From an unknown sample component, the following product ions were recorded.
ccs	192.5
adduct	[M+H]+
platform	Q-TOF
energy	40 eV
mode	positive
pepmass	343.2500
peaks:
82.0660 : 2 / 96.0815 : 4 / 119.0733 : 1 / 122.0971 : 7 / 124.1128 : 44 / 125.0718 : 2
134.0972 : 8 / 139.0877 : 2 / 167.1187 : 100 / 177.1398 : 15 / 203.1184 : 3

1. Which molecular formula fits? C20H30N4O
2. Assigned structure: Cc1ccccc1N1CCN(C(=O)NC2CCN(C3CC3)CC2)CC1
3. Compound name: N-(1-cyclopropylpiperidin-4-yl)-4-(2-methylphenyl)piperazine-1-carboxamide
